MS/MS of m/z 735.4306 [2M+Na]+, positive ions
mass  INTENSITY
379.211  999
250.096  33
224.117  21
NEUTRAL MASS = 356.2212
FORMULA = C20H28N4O2
SMILES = CC(NC(=O)Nc1cc(C)n(-c2cc(C)cc(C)c2)n1)C1CCOCC1
NAME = 3-[1-(3,5-dimethylphenyl)-5-methyl-1H-pyrazol-3-yl]-1-[1-(oxan-4-yl)ethyl]urea
INSTRUMENT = Bruker timsTOF Pro 2
COLLISION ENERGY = 20/40/60 eV combined
CCS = 275.1
